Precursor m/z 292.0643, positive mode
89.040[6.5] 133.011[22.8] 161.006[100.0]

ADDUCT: [M+H]+
FORMULA: C14H13NO4S
FRAGMENTS: 161.006 C9H5OS+, 133.011 C8H5S+
GROUPS: carboxylic acid, amide, benzene ring, morpholine, thiophene
SMILES: O=C(O)C1COCCN1C(=O)c1csc2ccccc12
NAME: 4-(1-benzothiophene-3-carbonyl)morpholine-3-carboxylic acid
INSTRUMENT: Bruker timsTOF Pro 2
COLLISION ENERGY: 40 eV
CCS: 162.0
